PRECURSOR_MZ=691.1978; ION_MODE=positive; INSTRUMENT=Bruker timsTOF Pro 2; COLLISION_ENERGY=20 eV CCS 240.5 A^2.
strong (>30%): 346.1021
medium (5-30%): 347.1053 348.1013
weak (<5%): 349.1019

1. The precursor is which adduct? [2M+H]+
2. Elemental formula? C17H16FN3O2S
3. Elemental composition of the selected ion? C34H33F2N6O4S2+
4. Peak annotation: 346.1021 C17H17FN3O2S+
